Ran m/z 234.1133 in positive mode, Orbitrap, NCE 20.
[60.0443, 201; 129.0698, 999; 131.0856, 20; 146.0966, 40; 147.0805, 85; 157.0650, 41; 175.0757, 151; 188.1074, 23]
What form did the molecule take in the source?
[M+H]+
Formula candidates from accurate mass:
C10H16FNO4 (-1.3 ppm), C13H15NO3 (+3.6 ppm), C11H17F2NS (+4.5 ppm); 4 CHNOPSFCl formulas within 5 ppm
Assigned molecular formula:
C13H15NO3
MS2 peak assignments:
175.0757 C11H11O2+; 129.0698 C10H9+; 60.0443 C2H6NO+
Deduced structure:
C(C)(=O)NC1(C(=O)O)CCCc2ccccc21
